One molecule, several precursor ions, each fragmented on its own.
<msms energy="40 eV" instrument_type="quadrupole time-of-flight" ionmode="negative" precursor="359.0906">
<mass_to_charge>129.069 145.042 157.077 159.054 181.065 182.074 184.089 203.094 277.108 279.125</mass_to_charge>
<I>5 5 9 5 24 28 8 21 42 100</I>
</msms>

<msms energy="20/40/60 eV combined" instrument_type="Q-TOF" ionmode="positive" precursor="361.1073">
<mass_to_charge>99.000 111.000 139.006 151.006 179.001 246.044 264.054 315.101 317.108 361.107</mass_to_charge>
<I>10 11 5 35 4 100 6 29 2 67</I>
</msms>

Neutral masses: 360.0979 from 359.0906 as [M-H]-, 360.1000 from 361.1073 as [M+H]+.
FORMULA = C17H17ClN4O3
FRAGMENTS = from the [M-H]- precursor, 279.125 C16H15N4O-; 277.108 C16H13N4O-; 203.094 C10H11N4O-; 184.089 C11H10N3-
SMILES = O=C(O)C1CCCN1C(=O)c1nc(C2CC2)n(-c2ccccc2Cl)n1
NAME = (2R)-1-[1-(2-chlorophenyl)-5-cyclopropyl-1H-1,2,4-triazole-3-carbonyl]pyrrolidine-2-carboxylic acid
